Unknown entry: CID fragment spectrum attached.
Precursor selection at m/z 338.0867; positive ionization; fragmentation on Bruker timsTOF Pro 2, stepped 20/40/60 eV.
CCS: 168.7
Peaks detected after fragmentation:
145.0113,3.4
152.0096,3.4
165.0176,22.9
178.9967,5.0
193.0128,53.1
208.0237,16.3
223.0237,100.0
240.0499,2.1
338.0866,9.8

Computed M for [M+H]+: 338.0867 - 1.0073 = 337.0794
83 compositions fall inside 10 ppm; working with C16H16FNO4S (+3.0 ppm; RDBE 9).
Main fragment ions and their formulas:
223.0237 C11H8FO2S+, loss of C5H9NO2
208.0237 C10H7FNOS+, loss of C6H10O3
193.0128 C10H6FOS+, loss of C6H11NO3
178.9967 C9H4FOS+, loss of C7H13NO3
152.0096 C8H5FS+, loss of C8H12NO4
Structural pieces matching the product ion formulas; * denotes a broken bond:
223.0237 *Cc1c(C(=O)OC)sc2cccc(F)c12
193.0128 *Cc1c(C(*)=O)sc2cccc(F)c12
178.9967 *C(=O)c1sc2cccc(F)c2c1*
152.0096 *c1sc2cccc(F)c2c1*
Compound: C1COCC1C(=O)NCc1c(C(=O)OC)sc2cccc(F)c12; Formula: C16H16FNO4S
